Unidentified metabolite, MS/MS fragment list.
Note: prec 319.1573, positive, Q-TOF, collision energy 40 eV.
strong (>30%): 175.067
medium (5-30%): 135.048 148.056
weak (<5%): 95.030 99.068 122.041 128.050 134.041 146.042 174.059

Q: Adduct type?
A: [M+H]+
Q: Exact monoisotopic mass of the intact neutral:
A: 318.1492
Q: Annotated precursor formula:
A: C16H20FN4O2+
Q: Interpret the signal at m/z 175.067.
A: C10H8FN2+
Q: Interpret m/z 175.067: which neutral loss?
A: C6H12N2O2
Q: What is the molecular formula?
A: C16H19FN4O2
Q: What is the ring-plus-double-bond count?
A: 9
Q: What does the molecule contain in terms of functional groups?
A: amide; tertiary amine; benzene ring; morpholine; pyrazole; aryl fluoride
Q: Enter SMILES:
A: CC1OCCN(Cc2ccn(-c3ccc(F)cc3)n2)C1C(N)=O
